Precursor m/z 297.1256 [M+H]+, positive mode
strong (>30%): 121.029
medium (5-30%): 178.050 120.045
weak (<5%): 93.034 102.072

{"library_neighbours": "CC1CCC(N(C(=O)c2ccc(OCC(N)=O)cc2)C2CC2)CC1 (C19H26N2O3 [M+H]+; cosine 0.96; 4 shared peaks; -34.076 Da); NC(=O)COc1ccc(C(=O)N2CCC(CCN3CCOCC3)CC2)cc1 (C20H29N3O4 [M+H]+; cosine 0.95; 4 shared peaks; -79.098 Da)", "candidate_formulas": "C17H16F4 (-1.7 ppm), C14H17FN2O4 (+3.7 ppm), C11H21FN2O4S (-7.7 ppm); 33 CHNOPSFCl formulas within 10 ppm", "formula": "C14H17FN2O4", "groups": "amide; alcohol; benzene ring; pyrrolidine", "smiles": "c1cc(C(=O)N2CC(F)CC2CO)ccc1OCC(N)=O", "name": "2-{4-[(2S,4S)-4-fluoro-2-(hydroxymethyl)pyrrolidine-1-carbonyl]phenoxy}acetamide", "instrument": "Bruker timsTOF Pro 2", "collision_energy": "40 eV", "ccs": "171.7"}
